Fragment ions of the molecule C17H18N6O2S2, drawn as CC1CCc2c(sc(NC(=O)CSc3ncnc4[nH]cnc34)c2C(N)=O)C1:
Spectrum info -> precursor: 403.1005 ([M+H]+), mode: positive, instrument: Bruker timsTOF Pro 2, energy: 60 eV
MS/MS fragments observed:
strong (>30%): 165.024 [C6H5N4S+] 206.065 [C11H12NOS+] 326.016 [C14H8N5OS2+]
medium (5-30%): 91.055 119.036 [C5H3N4+] 164.018 [C8H6NOS+] 312.001 [C13H6N5OS2+] 334.076
CCS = 199.2
